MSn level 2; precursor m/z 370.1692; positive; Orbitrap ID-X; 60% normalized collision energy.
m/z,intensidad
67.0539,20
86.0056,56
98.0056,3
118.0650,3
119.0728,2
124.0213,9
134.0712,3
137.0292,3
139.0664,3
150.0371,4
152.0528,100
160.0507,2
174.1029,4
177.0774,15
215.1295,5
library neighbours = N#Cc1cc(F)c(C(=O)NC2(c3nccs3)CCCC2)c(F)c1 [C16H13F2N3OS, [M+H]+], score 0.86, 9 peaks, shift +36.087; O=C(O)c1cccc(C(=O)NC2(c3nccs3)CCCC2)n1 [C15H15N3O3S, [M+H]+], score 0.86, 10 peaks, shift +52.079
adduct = [M+H]+
formula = C19H23N5OS
precursor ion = C19H24N5OS+
smiles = Cc1cc(C(=O)NC2(c3nccs3)CCCC2)c2cnn(C(C)C)c2n1
name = 6-methyl-1-(propan-2-yl)-N-[1-(1,3-thiazol-2-yl)cyclopentyl]-1H-pyrazolo[3,4-b]pyridine-4-carboxamide
